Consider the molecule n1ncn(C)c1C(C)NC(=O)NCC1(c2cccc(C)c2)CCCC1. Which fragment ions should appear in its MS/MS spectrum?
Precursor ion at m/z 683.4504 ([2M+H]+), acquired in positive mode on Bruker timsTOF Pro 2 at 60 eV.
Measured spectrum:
84.0560:59[C3H6N3+] 105.0700:8[C8H9+] 110.0716:22[C5H8N3+] 127.0981:78[C5H11N4+] 153.0777:100[C6H9N4O+] 154.0742:3[C5H8N5O+] 173.1328:13[C13H17+] 190.1592:10[C13H20N+] 342.2305:3[C19H28N5O+]
